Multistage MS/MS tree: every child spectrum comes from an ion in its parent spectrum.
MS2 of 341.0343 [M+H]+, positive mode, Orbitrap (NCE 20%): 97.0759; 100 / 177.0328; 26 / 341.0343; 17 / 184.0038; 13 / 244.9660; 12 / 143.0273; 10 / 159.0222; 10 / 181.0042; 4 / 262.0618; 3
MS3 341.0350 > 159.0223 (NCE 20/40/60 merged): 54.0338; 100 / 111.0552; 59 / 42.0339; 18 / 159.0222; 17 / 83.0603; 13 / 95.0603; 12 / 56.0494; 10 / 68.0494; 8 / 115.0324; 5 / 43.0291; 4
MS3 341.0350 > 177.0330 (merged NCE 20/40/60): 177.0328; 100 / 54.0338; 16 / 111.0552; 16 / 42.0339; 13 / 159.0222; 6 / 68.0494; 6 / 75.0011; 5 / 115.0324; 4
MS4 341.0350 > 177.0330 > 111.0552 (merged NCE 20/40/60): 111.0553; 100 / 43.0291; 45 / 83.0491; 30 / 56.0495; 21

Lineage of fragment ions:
C10H12F3N4O2S2+ -(C5H5F3N2S)-> C5H7N2O2S+
1. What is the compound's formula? C10H11F3N4O2S2
2. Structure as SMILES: Cc1cnn(C)c1S(=O)(=O)NCc1nc(C(F)(F)F)cs1
